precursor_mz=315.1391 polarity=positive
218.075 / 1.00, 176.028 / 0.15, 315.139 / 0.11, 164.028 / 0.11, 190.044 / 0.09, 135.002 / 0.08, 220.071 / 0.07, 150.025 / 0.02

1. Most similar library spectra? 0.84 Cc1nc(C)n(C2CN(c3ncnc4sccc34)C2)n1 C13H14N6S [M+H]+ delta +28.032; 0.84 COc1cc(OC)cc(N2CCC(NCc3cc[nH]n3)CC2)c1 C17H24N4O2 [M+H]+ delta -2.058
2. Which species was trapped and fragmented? [M+H]+
3. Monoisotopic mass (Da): 314.1314
4. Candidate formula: C15H18N6S
5. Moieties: pyrrolidine, thiophene, pyrimidine
6. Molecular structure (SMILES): Cc1nc(C)n(CC2CCCN2c2ncnc3sccc23)n1
7. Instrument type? Bruker timsTOF Pro 2
8. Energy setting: 20/40/60 eV combined
9. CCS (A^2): 165.4
